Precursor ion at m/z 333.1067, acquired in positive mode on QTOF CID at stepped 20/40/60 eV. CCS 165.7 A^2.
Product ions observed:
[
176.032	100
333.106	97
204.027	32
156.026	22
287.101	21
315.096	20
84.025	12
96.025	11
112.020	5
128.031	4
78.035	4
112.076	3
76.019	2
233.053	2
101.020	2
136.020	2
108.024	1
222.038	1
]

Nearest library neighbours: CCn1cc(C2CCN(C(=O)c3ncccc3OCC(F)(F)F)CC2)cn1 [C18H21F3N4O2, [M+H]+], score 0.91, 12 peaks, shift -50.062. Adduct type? [M+H]+. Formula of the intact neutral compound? C14H15F3N2O4. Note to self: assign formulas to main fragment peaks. 315.096 C14H14F3N2O3+; 287.101 C13H14F3N2O2+; 204.027 C8H5F3NO2+; 176.032 C7H5F3NO+; 128.031 C6H4F2N+; 112.076 C6H10NO+. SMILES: O=C(O)C1CCN(C(=O)c2ncccc2OCC(F)(F)F)CC1. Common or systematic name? 1-[3-(2,2,2-trifluoroethoxy)pyridine-2-carbonyl]piperidine-4-carboxylic acid.
